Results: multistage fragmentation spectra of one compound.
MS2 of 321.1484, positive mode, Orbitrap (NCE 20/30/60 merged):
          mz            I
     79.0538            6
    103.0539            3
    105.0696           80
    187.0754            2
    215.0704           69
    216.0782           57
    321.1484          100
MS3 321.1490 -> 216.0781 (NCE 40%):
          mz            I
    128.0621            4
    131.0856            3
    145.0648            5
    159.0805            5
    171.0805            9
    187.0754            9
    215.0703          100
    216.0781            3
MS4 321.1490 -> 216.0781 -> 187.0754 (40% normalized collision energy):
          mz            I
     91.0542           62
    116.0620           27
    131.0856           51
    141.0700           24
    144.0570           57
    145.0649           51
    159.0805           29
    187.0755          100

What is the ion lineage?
C21H21O3+ -(C8H9)-> C13H12O3+ -(CHO)-> C12H11O2+
Q: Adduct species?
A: [M+H]+
Q: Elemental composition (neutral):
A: C21H20O3
Q: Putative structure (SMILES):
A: Cc1cccc(COc2cc(C)cc3oc(=O)c4c(c23)CCC4)c1
